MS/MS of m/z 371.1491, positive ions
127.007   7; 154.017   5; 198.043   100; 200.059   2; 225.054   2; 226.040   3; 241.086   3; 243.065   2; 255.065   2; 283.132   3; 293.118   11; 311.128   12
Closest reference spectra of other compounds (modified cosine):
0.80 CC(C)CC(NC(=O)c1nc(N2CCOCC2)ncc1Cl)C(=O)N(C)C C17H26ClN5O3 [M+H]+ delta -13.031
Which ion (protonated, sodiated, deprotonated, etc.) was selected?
[M+H]+
Give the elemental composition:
C16H23ClN4O4
Write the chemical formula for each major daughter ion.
311.128 C14H20ClN4O2+; 293.118 C14H18ClN4O+; 198.043 C8H9ClN3O+
Identify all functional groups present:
ester, amide, methoxy, morpholine, pyrimidine, aryl chloride
Give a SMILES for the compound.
COC(=O)C(CC(C)C)NC(=O)c1nc(N2CCOCC2)ncc1Cl
Instrument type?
Bruker timsTOF Pro 2
Energy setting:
40 eV
CCS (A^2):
190.7
